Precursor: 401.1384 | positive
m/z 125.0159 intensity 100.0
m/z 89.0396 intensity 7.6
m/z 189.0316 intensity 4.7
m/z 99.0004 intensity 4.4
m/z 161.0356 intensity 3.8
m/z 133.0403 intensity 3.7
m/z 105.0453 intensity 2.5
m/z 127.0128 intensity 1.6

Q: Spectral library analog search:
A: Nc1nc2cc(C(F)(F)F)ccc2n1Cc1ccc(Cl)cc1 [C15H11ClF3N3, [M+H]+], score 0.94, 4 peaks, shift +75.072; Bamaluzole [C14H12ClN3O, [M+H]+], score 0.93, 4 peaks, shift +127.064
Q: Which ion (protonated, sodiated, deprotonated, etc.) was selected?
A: [M+H]+
Q: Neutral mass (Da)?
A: 400.1302
Q: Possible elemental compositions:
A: C20H21ClN4O3 (+2.3 ppm), C15H30Cl2N4S2 (+5.6 ppm), C12H18FN10O3P (+6.6 ppm), C13H20N8O5S (+8.5 ppm), C11H22FN6O7P (+9.9 ppm); 162 CHNOPSFCl formulas within 10 ppm
Q: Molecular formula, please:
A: C20H21ClN4O3
Q: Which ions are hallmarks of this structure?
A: 125.0159 = chlorobenzyl
Q: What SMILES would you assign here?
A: N(CCN(C)C)(Cc1ccc(Cl)cc1)C(=O)c1ccc2[nH]c(=O)c(=O)[nH]c2c1
Q: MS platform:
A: Bruker timsTOF Pro 2
Q: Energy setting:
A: 60 eV
Q: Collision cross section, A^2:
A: 203.3
